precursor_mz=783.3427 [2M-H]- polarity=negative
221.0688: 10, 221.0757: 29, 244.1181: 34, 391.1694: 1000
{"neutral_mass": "392.1748", "formula": "C20H25FN2O5", "fragments": "244.1181 C11H18NO5-", "smiles": "CCOC1COCCC1CC(=O)NC(Cc1c[nH]c2cc(F)ccc12)C(=O)O", "name": "2-[2-(3-ethoxyoxan-4-yl)acetamido]-3-(6-fluoro-1H-indol-3-yl)propanoic acid", "instrument": "Bruker timsTOF Pro 2", "collision_energy": "40 eV", "ccs": "268.4"}
